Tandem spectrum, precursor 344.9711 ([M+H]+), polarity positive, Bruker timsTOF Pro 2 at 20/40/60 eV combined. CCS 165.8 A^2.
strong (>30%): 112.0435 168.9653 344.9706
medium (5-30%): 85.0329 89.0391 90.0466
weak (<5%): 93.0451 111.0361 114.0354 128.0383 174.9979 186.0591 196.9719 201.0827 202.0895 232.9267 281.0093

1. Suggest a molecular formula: C12H10BrFN2O2S
2. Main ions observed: 168.9653 C7H6Br+; 93.0451 C5H5N2+; 90.0466 C7H6+; 89.0391 C7H5+
3. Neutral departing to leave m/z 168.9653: C5H5FN2O2S
4. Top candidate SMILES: Cc1ccc(Br)c(S(=O)(=O)Nc2ccncc2F)c1
5. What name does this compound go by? 2-bromo-N-(3-fluoropyridin-4-yl)-5-methylbenzene-1-sulfonamide
